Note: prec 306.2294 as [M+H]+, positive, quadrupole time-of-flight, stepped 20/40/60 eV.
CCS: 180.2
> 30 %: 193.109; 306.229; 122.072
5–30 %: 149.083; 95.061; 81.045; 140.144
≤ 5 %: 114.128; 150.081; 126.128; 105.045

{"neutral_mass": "305.2216", "fragments": "193.109 C9H13N4O+; 149.083 C7H9N4+; 122.072 C6H8N3+; 95.061 C5H7N2+; 81.045 C4H5N2+", "formula": "C16H27N5O", "smiles": "CCC1CCCCN1CCNC(=O)c1cc(C)nc(NC)n1"}
